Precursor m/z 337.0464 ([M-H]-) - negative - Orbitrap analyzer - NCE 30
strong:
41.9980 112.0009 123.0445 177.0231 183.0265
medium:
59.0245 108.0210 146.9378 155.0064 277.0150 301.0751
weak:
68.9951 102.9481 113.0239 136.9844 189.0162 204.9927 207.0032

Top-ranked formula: C12H13F3N2O4S
Loss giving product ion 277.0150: CH4N2O
Which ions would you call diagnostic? 41.9980 = cyanate
Give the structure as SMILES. CCOC(=O)C1C(c2cccs2)NC(=O)NC1(O)C(F)(F)F
